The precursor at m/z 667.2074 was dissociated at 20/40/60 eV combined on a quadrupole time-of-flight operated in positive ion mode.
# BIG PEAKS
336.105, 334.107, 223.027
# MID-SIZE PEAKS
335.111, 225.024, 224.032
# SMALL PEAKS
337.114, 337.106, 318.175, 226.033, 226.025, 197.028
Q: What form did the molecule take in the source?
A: [2M+H]+
Q: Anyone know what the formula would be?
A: C15H16ClN5O2
Q: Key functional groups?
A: amide; urea; benzene ring; pyrazole; aryl chloride
Q: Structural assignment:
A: CCn1cc(NC(=O)c2cc(N3CCNC3=O)ccc2Cl)cn1
